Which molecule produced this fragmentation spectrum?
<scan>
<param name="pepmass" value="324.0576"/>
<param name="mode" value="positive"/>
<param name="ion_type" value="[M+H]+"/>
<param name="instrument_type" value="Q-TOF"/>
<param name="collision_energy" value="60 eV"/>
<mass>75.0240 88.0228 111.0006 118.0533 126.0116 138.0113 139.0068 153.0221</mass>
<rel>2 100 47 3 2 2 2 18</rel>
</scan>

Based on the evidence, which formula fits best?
C14H14ClN3O2S
2D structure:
CCC(=O)N1CSCC1c1nc(-c2cccc(Cl)c2)no1
